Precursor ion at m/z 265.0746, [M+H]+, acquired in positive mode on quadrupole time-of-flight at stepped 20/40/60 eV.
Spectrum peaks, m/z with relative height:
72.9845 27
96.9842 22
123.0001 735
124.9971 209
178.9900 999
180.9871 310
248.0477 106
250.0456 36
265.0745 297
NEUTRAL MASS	264.0666
PRECURSOR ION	C13H14ClN2O2+
FRAGMENTS	248.0477 C13H11ClNO2+, 178.9900 C9H4ClO2+, 123.0001 C7H4Cl+
NEUTRAL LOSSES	H3N (ammonia) to 248.0477
FORMULA	C13H13ClN2O2
GROUPS	amide; primary amine; benzene ring; pyrrolidine; furan; aryl chloride
SMILES	NC1CCN(C(=O)c2cc3cccc(Cl)c3o2)C1
